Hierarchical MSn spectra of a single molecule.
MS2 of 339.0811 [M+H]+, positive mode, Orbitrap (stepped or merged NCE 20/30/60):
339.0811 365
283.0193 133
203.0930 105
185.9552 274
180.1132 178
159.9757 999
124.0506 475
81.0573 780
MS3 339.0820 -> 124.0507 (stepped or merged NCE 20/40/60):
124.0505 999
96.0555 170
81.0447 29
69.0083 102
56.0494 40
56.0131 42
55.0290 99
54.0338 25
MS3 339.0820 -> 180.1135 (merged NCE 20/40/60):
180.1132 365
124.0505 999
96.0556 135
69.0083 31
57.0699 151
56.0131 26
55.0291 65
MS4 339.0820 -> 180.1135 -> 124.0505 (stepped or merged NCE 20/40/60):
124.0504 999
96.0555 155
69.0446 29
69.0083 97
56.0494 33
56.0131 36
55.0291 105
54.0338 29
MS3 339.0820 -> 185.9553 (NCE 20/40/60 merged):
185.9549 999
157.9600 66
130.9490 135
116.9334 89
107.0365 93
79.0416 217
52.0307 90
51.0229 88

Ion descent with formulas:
C14H20BrN4O+ -(C9H14BrN)-> C5H6N3O+
C14H20BrN4O+ -(C5H6BrN)-> C9H14N3O+ -(C4H8)-> C5H6N3O+
C14H20BrN4O+ -(C8H15N3)-> C6H5BrNO+
Molecular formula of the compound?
C14H19BrN4O
What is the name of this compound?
4-bromo-N-[1-(butan-2-yl)-5-methyl-1H-pyrazol-3-yl]-1-methyl-1H-pyrrole-2-carboxamide
What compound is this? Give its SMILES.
CCC(C)n1nc(NC(=O)c2cc(Br)cn2C)cc1C
